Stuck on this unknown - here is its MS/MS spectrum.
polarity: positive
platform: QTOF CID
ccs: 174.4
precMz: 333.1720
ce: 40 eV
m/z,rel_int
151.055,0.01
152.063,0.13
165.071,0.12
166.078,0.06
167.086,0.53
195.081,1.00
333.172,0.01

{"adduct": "[M+H]+", "precursor_ion": "C20H21N4O+", "fragments": "195.081 C14H11O+; 167.086 C13H11+; 166.078 C13H10+; 165.071 C13H9+; 152.063 C12H8+", "formula": "C20H20N4O", "groups": "amide, benzene ring", "smiles": "Cc1ccccc1-c1ccccc1C(=O)N1CCCn2nncc2C1"}
